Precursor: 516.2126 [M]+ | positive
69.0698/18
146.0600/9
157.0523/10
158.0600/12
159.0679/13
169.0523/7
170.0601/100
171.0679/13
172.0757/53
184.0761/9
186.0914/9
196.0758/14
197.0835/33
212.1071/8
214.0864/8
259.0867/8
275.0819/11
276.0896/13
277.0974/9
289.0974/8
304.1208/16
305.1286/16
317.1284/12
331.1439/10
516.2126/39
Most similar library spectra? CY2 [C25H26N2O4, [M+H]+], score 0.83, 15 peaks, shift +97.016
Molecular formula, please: C29H30N3O6+
How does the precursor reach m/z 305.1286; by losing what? C10H13NO4
Functional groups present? imide; aniline nitrogen; benzene ring
Deduced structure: CCN1C(=CC=Cc2oc3ccccc3[n+]2CCCCCC(=O)ON2C(=O)CCC2=O)Oc2ccccc21
Name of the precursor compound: CY2-SE
Instrument: Orbitrap ID-X
Collision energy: stepped or merged NCE 20/60
